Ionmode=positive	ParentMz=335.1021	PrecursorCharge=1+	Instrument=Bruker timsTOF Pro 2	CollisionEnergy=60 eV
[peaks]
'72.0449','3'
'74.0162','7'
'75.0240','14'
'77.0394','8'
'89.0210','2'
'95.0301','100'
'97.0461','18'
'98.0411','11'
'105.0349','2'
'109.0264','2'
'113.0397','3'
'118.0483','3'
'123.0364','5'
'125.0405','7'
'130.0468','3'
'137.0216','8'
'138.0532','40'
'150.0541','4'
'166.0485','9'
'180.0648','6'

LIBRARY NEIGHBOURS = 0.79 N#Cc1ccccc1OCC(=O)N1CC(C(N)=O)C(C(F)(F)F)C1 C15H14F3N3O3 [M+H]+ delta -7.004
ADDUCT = [M+H]+
CANDIDATE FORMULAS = C19H14N2O4 (-1.6 ppm), C14H14F4N2O3 (+2.3 ppm), C12H16F6N2S (+2.9 ppm), C12H14N8O2S (-3.6 ppm); 93 CHNOPSFCl formulas within 10 ppm
FORMULA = C14H14F4N2O3
NAME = (3S,4S)-1-[2-(4-fluorophenoxy)acetyl]-4-(trifluoromethyl)pyrrolidine-3-carboxamide
SMILES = O=C(COc1ccc(F)cc1)N1CC(C(N)=O)C(C(F)(F)F)C1
